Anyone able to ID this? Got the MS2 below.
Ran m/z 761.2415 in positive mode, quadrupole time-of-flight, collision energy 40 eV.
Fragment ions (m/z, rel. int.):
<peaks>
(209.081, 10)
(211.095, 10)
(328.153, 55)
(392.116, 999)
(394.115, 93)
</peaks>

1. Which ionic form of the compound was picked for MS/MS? [2M+Na]+
2. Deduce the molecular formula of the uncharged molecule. C18H19N5O2S
3. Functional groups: aniline nitrogen; nitrile; sulfonamide; benzene ring; piperidine
4. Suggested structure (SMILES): N#Cc1ccc(N2CCCC(S(=O)(=O)N3CCc4ccccc43)C2)nn1
